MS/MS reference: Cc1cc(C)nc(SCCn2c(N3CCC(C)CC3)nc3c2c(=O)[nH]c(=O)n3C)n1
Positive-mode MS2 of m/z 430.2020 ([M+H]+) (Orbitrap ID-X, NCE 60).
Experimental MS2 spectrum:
large:
167.0636
medium:
108.0806	220.0829	234.0985	262.1297	290.1610
small:
125.0708	141.0479
